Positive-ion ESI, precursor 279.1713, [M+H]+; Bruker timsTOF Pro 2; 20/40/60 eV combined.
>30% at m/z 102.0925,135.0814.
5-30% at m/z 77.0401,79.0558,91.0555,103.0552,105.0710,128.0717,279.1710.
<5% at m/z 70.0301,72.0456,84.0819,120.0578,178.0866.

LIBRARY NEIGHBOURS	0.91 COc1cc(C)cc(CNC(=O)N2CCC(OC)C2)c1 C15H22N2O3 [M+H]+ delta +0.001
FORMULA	C15H22N2O3
FRAGMENTS	135.0814 C9H11O+; 102.0925 C5H12NO+; 91.0555 C7H7+
DIAGNOSTIC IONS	91.0555 = benzyl/tropylium; 77.0401 = phenyl
SMILES	COc1cc(C)cc(CNC(=O)N2CCOCC2C)c1
